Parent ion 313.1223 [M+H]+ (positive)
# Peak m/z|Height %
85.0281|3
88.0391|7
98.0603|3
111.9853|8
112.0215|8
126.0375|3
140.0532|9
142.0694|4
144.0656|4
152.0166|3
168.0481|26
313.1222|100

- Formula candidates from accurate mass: C14H20N2O4S (+2.1 ppm), C12H22F2N2OS2 (+2.8 ppm), C15H13FN6O (+4.9 ppm), C10H20N2O9 (-5.9 ppm); 50 CHNOPSFCl formulas within 10 ppm
- Composition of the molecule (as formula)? C14H20N2O4S
- Annotate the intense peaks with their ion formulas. 168.0481 C8H10NOS+, 140.0532 C7H10NS+, 111.9853 C4H2NOS+
- Identify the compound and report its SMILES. CC(C)(C)c1ncsc1C(=O)N1CCOC(CC(=O)O)C1
- Instrument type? Bruker timsTOF Pro 2
- Energy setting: 20/40/60 eV combined
- CCS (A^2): 168.6
